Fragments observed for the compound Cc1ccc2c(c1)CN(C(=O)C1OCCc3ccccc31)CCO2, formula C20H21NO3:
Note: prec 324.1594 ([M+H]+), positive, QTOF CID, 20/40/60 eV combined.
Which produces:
- big peaks [> 30 %]: 133.066
- mid-size peaks [5–30 %]: 105.070,115.055,204.103,324.160
- small peaks [≤ 5 %]: 77.039,79.055,91.055,103.055,162.092
CCS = 174.4
